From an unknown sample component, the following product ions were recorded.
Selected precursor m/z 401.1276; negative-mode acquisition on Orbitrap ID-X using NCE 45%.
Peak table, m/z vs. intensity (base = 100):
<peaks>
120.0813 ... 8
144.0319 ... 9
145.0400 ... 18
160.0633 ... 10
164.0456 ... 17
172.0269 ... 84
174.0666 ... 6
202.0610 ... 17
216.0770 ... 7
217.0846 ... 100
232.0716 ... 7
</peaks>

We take [M-H]-, so the intact neutral weighs 401.1276 + 1.0073 = 402.1349 Da.
5 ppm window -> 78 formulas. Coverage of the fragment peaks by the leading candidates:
C16H20F2N4O6 -0.5 ppm, 100%
C12H19FN10O3S +0.6 ppm, 100%
C13H23N8O3PS -0.7 ppm, 100%
C19H19FN4O5 +2.3 ppm, 100%
C19H22N4O4S -3.2 ppm, 100%
C19H22N4O4S or C16H20F2N4O6? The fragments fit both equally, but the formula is C19H22N4O4S (-3.2 ppm, RDBE 11).
Explained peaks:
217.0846 C11H11N3O2-, loss of C8H10NO2S
216.0770 C11H10N3O2-, loss of C8H11NO2S
202.0610 C10H8N3O2-, loss of C9H13NO2S
174.0666 C9H8N3O-, loss of C10H13NO3S
120.0813 C8H10N-, loss of C11H11N3O4S
Bond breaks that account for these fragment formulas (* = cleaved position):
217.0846 *c1cc(-c2[nH]ncc2C(=O)N(C)C)oc1C
216.0770 *c1cc(-c2[nH]ncc2C(=O)N(C)C)oc1C
120.0813 *N(CC)c1ccccc1
Matched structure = 5-{4-[ETHYL(PHENYL)SULFAMOYL]-5-METHYLFURAN-2-YL}-N,N-DIMETHYL-1H-PYRAZOLE-4-CARBOXAMIDE, C19H22N4O4S, C(=O)(c1cn[nH]c1-c1cc(S(=O)(=O)N(CC)c2ccccc2)c(C)o1)N(C)C
